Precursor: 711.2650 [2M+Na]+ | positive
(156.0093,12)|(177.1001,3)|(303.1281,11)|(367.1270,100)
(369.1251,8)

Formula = C16H22F2N2O2S
Fragments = 303.1281 C15H18F2N2NaO+; 177.1001 C8H14N2NaO+
Smiles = CS(=O)CCNC(=O)N(Cc1cc(F)ccc1F)C1CCCC1
Instrument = Bruker timsTOF Pro 2
Collision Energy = stepped 20/40/60 eV
Ccs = 257.3
